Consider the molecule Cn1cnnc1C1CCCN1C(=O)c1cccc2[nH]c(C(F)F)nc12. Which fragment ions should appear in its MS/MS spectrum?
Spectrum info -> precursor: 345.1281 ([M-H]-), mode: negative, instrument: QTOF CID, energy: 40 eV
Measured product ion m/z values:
345.128 100 C16H15F2N6O-
317.097 7 C14H11F2N6O-
305.116 8 C16H13N6O-
278.104 6 C15H12N5O-
277.110 15
263.093 68
262.079 23 C13H10F2N3O-
251.094 12
250.098 10
242.073 12
235.062 47
224.082 5 C13H10N3O-
210.048 8
209.047 7
184.051 41 C10H6N3O-
166.035 39 C8H4F2N2-
147.036 8 C8H4FN2-
141.046 14
120.057 11
108.056 26 C5H6N3-
